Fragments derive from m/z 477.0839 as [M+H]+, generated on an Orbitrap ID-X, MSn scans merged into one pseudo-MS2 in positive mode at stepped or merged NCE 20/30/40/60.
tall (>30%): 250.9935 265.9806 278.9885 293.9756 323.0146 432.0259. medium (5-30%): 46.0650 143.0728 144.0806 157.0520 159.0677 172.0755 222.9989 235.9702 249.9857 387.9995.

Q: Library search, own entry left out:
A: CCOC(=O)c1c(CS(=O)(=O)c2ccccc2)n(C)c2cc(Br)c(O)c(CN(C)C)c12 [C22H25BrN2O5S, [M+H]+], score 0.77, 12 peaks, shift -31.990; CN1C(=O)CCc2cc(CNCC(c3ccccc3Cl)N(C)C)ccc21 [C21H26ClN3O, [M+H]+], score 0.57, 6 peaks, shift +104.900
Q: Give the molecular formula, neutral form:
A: C22H25BrN2O3S
Q: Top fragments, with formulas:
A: 432.0259 C20H19BrNO3S+, 387.9995 C18H15BrNO2S+, 293.9756 C12H9BrNO3+, 265.9806 C11H9BrNO2+, 249.9857 C11H9BrNO+
Q: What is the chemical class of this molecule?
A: Organoheterocyclic compounds > Indoles and derivatives > Indolecarboxylic acids and derivatives
Q: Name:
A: Arbidol
Q: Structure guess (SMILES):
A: CCOC(=O)c1c(CSc2ccccc2)n(C)c2cc(Br)c(O)c(CN(C)C)c12
